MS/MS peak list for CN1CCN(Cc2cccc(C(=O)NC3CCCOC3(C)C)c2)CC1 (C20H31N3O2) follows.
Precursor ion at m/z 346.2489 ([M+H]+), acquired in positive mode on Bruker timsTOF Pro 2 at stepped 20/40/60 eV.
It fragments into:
346.250 100 C20H32N3O2+
234.160 4 C13H20N3O+
217.134 5 C13H17N2O+
131.050 5 C9H7O+
119.050 29 C8H7O+
113.097 6 C7H13O+
99.092 7 C5H11N2+
91.055 14 C7H7+
